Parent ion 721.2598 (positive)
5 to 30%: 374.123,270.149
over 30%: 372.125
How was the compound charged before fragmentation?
[2M+Na]+
Exact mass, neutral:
349.1348
Top-ranked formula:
C18H23NO4S
Can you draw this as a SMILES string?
CCc1ccc(-c2ccc(C(=O)N(C)C(C)CS(C)(=O)=O)o2)cc1
Best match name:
5-(4-ethylphenyl)-N-(1-methanesulfonylpropan-2-yl)-N-methylfuran-2-carboxamide
Which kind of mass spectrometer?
Bruker timsTOF Pro 2
Which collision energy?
40 eV
CCS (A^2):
264.6
